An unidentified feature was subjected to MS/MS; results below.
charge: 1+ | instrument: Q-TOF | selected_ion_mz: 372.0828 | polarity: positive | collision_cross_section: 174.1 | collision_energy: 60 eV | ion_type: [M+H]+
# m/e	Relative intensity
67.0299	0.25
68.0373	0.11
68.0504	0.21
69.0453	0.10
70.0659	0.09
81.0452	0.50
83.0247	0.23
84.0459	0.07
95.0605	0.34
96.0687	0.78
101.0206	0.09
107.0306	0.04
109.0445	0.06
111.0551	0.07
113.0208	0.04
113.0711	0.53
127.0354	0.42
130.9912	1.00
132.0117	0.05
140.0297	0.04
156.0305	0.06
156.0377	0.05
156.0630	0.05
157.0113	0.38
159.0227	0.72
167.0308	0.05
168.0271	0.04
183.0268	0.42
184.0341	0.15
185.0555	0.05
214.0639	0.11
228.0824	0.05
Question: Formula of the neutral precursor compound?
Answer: C15H15F2N3O4S
Question: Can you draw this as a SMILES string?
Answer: CCn1cc(S(=O)(=O)N2CC3Oc4c(F)ccc(F)c4OC3C2)cn1
